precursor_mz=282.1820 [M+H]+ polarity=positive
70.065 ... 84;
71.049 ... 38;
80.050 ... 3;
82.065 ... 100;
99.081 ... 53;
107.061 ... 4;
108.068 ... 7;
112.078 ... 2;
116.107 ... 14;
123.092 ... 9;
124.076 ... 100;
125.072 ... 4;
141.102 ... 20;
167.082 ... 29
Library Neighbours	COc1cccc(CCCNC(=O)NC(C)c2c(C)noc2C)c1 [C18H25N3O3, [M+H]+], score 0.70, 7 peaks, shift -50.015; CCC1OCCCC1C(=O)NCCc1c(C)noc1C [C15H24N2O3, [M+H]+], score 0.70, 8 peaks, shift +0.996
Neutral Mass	281.1739
Candidate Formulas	C11H24FN3O4 (-1.3 ppm), C14H23N3O3 (+2.8 ppm), C12H25F2N3S (+3.6 ppm), C9H24ClN7O (+5.8 ppm), C11H27N3O3S (-9.2 ppm); 11 CHNOPSFCl formulas within 10 ppm
Formula	C14H23N3O3
Smiles	CCOC1CC(NC(=O)NCCc2c(C)noc2C)C1
Instrument	Bruker timsTOF Pro 2
Collision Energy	40 eV
Ccs	161.1
